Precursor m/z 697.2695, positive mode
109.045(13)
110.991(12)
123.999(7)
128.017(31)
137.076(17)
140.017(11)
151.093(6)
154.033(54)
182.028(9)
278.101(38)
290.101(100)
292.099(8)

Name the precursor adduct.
[2M+H]+
Which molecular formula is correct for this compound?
C18H21FN2O2S
Which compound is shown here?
5-(acetamidomethyl)-N-[2-(4-fluorophenyl)-2-methylpropyl]thiophene-2-carboxamide
Assigned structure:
CC(=O)NCc1ccc(C(=O)NCC(C)(C)c2ccc(F)cc2)s1
Instrument:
Bruker timsTOF Pro 2
Which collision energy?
60 eV
Collision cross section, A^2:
255.1
